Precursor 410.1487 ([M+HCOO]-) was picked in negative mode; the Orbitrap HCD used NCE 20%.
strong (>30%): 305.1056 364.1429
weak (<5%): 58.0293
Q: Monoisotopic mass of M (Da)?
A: 365.1506
Q: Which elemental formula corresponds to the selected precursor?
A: C19H25ClN3O5-
Q: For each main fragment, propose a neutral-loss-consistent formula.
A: 364.1429 C18H23ClN3O3-; 305.1056 C16H18ClN2O2-; 58.0293 C2H4NO-
Q: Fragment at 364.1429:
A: C18H23ClN3O3-
Q: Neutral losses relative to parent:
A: CH2O2 (formic acid from the adduct) to 364.1429
Q: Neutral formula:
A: C18H24ClN3O3
Q: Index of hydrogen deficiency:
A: 8
Q: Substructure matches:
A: amide, benzene ring, aryl chloride
Q: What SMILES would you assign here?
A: CNC(=O)C1(NC(=O)CC(NC(C)=O)c2ccc(Cl)cc2)CCCC1
